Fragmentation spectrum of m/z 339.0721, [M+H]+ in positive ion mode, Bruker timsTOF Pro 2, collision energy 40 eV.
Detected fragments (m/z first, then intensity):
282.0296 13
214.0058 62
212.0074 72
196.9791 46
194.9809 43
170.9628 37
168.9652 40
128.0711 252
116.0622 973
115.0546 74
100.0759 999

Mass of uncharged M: 338.0630
Best-matching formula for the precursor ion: C15H20BrN2O2+
Give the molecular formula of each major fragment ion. 212.0074 C9H11BrN+, 128.0711 C6H10NO2+, 116.0622 C9H8+, 115.0546 C9H7+, 100.0759 C5H10NO+
Label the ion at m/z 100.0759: C5H10NO+
Neutral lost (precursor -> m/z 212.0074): C6H9NO2
Based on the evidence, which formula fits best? C15H19BrN2O2
How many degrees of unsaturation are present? 7
Substructure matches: amide; benzene ring; aryl bromide
Top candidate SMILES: CNC(=O)CCCC(=O)NC1CC1c1ccc(Br)cc1
Substance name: N'-[2-(4-bromophenyl)cyclopropyl]-N-methylpentanediamide
